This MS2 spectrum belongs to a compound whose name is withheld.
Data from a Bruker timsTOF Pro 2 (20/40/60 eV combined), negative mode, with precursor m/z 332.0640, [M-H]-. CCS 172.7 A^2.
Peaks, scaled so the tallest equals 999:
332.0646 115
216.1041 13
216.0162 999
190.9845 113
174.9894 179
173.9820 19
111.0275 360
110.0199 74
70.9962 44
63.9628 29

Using [M-H]-, the arithmetic 332.0640 + 1.0073 gives 333.0713 Da for M.
Entry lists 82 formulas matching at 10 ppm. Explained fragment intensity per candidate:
C12H17FN3O3PS +0.1 ppm, 100%
C12H19Cl2F2NO3 +0.8 ppm, 98%
C13H19NO5S2 +2.4 ppm, 100%
C10H15ClF3N3O4 +2.9 ppm, 98%
C9H18F2N3O4PS -3.3 ppm, 99%
Coverage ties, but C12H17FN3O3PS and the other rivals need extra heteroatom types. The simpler C13H19NO5S2 is right (+2.4 ppm; RDBE 5).
Reading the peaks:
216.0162 C8H10NO2S2-, loss of C5H8O3
174.9894 C6H7O2S2-, loss of C7H11NO3
111.0275 C6H7S-, loss of C7H11NO5S
110.0199 C6H6S-, loss of C7H12NO5S
Pieces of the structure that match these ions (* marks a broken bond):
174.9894 *S(=O)(=O)c1sc(C)cc1C
111.0275 *c1sc(C)cc1C
110.0199 *c1sc(C)cc1C
Identified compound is 4-[(3,5-dimethylthiophen-2-yl)sulfonyl]-6,6-dimethylmorpholine-3-carboxylic acid; C13H19NO5S2; Cc1cc(C)c(S(=O)(=O)N2CC(C)(C)OCC2C(=O)O)s1
